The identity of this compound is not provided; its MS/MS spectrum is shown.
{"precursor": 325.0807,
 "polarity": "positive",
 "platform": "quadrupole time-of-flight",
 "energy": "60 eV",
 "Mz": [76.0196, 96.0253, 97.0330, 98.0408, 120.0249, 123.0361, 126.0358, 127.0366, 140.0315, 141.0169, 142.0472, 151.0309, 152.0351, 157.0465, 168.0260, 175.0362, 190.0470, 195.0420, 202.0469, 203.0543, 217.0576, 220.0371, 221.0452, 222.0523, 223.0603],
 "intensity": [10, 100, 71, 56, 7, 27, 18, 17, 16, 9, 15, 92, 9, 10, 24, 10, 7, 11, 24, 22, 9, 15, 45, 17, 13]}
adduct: [M+H]+
formula: C15H11F3N2O3
smiles: O=C(NC(C(=O)OC)c1ccc(F)cc1F)c1cncc(F)c1
